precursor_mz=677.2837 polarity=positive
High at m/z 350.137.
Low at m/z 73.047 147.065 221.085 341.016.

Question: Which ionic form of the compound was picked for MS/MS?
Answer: [2M+Na]+
Question: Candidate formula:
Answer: C19H21NO4
Question: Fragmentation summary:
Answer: 350.137 C19H21NNaO4+
Question: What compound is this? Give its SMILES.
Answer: Cc1oc(CN(C)C(=O)Cc2ccc3c(c2)CCC3)cc1C(=O)O
Question: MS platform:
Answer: Bruker timsTOF Pro 2
Question: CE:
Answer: 20/40/60 eV combined
Question: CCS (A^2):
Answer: 240.4
